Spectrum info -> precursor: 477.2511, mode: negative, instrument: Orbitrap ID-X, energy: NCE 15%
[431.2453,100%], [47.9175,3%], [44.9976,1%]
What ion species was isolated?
[M+HCOO]-
So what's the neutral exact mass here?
432.2525
Formula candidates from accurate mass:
C19H32N10S (-0.7 ppm), C26H32N4O2 (+0.9 ppm), C16H30F2N10O2 (+1.8 ppm), C21H33ClN8 (+2.8 ppm), C17H39Cl2FN6O (-4.0 ppm); 45 CHNOPSFCl formulas within 5 ppm
Top-ranked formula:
C26H32N4O2
What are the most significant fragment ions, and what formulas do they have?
431.2453 C26H31N4O2-
Which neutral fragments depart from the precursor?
CH2O2 (formic acid from the adduct) to 431.2453
Which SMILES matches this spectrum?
Cc1cc(C)cc(NC(=O)CN2CCC(C(=O)NCCc3c[nH]c4ccccc34)CC2)c1
